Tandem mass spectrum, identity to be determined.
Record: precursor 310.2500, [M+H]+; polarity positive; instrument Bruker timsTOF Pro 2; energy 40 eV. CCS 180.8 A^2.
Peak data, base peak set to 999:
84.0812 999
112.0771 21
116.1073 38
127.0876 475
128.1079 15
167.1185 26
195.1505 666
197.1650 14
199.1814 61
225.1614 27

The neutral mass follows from [M+H]+ as 310.2500 - 1.0073 = 309.2427 Da.
7 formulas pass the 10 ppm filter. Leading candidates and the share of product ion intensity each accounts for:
C10H31N9S +1.3 ppm, 49%
C17H31N3O2 +3.5 ppm, 100%
C12H29F2N7 -8.2 ppm, 48%
C10H28FN9O +8.5 ppm, 78%
Record: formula C17H31N3O2; mass accuracy +3.5 ppm; RDBE 4; chosen by fragment support.
Fragment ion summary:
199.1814 C11H23N2O+, loss of C6H9NO
195.1505 C11H19N2O+, loss of C6H13NO
127.0876 C6H11N2O+, loss of C11H21NO
116.1073 C6H14NO+, loss of C11H18N2O
84.0812 C5H10N+, loss of C12H22N2O2
Fragment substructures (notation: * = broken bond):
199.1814 *N1CCCC1CN1CC(C)OC(C)C1
195.1505 *CC1CCCN1C(=O)NCC1CCC1
116.1073 *N1CC(C)OC(C)C1
84.0812 *NCC1CCC1
Confirmed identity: N-(cyclobutylmethyl)-2-[(2,6-dimethylmorpholin-4-yl)methyl]pyrrolidine-1-carboxamide, C17H31N3O2, CC1CN(CC2CCCN2C(=O)NCC2CCC2)CC(C)O1
